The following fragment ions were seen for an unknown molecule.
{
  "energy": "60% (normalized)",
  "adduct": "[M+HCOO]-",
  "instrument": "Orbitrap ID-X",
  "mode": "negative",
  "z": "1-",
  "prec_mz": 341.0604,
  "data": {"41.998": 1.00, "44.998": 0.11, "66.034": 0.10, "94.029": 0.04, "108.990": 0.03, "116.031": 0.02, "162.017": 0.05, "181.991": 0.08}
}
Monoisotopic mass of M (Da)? 296.0620. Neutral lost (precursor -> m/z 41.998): C10H12F3NO6. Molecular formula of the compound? C10H11F3N2O5. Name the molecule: Trifluridine. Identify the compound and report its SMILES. O=c1[nH]c(=O)n(C2CC(O)C(CO)O2)cc1C(F)(F)F.
